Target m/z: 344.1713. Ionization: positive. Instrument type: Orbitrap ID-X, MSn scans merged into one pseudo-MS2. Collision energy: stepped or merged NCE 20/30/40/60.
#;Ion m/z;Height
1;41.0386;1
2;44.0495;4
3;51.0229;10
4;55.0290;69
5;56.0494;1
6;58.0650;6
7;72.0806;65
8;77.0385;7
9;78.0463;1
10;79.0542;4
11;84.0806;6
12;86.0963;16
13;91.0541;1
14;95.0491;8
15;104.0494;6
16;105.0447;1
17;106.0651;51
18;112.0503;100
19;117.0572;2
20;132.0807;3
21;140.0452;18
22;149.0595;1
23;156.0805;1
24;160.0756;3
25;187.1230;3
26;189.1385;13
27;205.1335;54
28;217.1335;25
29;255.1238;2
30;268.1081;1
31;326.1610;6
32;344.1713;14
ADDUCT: [M+H]+
FORMULA: C17H21N5O3
DIAGNOSTIC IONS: 77.0385 = phenyl
RDBE: 10
GROUPS: amide, lactam, benzene ring
SMILES: C1(N(CC)C(=O)Cn2ncn(C)c2=O)CCN(c2ccccc2)C1=O
